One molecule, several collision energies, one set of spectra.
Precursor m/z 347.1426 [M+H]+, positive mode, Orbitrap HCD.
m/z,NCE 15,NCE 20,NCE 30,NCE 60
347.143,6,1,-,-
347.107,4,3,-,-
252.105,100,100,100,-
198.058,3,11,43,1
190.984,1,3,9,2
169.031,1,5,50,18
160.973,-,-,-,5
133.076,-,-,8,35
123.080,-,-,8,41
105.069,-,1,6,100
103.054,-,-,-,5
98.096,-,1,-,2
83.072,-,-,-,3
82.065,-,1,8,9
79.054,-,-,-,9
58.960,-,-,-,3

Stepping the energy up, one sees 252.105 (C13H18NO2S+) lose its lead to 105.069 (C8H9+).
FRAGMENTS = 252.105 C13H18NO2S+; 198.058 C9H12NO2S+; 169.031 C8H9O2S+; 133.076 C8H9N2+; 105.069 C8H9+
FORMULA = C18H22N2O3S
SMILES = Cc1ccc(S(=O)(=O)N2CCCC(Oc3ccncc3)C2)c(C)c1
